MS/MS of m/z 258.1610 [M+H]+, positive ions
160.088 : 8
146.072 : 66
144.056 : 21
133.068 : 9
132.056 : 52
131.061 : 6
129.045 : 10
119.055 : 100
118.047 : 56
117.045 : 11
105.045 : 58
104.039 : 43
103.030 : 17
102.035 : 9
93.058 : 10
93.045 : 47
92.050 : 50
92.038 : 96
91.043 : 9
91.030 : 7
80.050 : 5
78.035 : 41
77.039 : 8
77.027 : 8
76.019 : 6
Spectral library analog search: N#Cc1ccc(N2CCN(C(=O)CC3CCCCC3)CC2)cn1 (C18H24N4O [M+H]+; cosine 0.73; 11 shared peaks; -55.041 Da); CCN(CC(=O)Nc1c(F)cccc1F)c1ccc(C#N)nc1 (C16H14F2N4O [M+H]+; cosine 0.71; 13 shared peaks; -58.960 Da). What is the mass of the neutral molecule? 257.1528. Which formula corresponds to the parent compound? C15H19N3O. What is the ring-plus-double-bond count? 8. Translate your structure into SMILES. N#Cc1ccc(N2CCOCC3(CCCC3)C2)cn1. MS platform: Bruker timsTOF Pro 2. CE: 60 eV. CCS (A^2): 164.4.
